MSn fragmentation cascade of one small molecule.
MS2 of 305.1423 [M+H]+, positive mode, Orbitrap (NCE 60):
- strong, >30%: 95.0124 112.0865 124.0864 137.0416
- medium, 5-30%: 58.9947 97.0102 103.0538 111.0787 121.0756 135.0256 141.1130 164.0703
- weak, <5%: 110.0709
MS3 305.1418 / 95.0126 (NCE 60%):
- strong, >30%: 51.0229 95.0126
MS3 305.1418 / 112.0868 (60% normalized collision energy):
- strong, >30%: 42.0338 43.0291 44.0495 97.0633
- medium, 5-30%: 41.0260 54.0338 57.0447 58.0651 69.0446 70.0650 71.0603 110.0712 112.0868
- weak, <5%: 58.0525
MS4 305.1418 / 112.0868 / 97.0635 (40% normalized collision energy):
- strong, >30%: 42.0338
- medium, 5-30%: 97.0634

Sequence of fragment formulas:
C15H21N4OS+, minus C10H11NOS gives C5H10N3+, minus CH3 gives C4H7N3+
Formula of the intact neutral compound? C15H20N4OS. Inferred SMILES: CC(CNC(=O)C1CCCc2sccc21)c1nncn1C.
